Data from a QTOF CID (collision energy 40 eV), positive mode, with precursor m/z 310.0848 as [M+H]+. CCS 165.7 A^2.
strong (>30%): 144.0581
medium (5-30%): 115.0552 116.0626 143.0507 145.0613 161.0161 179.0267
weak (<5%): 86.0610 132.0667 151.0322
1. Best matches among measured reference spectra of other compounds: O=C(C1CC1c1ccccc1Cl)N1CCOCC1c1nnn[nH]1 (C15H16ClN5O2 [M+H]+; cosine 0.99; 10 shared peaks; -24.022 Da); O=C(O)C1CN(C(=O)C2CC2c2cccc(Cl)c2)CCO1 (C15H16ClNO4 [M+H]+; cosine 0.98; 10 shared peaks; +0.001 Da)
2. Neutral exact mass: 309.0768
3. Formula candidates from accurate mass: C15H16ClNO4 (+2.4 ppm), C13H15N3O4S (-2.6 ppm), C15H17Cl2N3 (-7.9 ppm); 56 CHNOPSFCl formulas within 10 ppm
4. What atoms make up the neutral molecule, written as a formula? C15H16ClNO4
5. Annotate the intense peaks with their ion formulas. 179.0267 C10H8ClO+, 161.0161 C10H6Cl+, 143.0507 C10H7O+, 116.0626 C9H8+, 115.0552 C9H7+
6. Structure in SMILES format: O=C(O)C1CN(C(=O)C2CC2c2ccccc2Cl)CCO1
